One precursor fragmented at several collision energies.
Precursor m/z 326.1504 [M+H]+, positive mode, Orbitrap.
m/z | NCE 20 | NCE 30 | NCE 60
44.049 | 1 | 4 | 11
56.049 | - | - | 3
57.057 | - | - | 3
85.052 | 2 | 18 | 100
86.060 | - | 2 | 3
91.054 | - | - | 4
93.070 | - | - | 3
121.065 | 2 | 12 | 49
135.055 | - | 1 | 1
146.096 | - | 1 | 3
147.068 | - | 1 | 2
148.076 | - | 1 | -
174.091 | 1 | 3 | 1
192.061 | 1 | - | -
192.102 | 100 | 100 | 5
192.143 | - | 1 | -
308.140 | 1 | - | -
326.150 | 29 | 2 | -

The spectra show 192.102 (C11H14NO2+) as the strongest signal at low energy, with 85.052 (C4H7NO+) taking its place at high energy.
Q: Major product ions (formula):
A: 192.102 C11H14NO2+; 121.065 C8H9O+; 85.052 C4H7NO+; 44.049 C2H6N+
Q: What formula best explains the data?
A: C18H19N3O3
Q: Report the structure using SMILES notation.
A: Cc1ccccc1OCC(=O)NCCn1cc(-c2ccco2)cn1
